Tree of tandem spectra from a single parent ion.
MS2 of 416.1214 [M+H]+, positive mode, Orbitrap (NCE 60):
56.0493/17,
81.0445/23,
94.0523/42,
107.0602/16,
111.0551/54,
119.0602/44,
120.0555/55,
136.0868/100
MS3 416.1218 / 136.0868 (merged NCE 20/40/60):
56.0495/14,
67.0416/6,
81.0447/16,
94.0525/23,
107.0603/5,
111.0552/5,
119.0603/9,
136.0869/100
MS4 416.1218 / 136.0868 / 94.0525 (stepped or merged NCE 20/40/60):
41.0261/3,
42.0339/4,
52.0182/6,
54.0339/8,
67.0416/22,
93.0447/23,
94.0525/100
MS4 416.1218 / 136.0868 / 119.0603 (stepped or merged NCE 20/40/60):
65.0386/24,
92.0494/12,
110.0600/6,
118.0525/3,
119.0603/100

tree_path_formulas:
C21H17F3N3O3+, minus C14H7F3O3 gives C7H10N3+, minus C2H4N gives C5H6N2+
C21H17F3N3O3+, minus C14H7F3O3 gives C7H10N3+, minus H3N gives C7H7N2+
{"formula": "C21H16F3N3O3", "smiles": "O=C1c2cc(-c3ccc(OC(F)(F)F)cc3)ccc2OCCN1Cc1ncccn1", "name": "Eleclazine"}
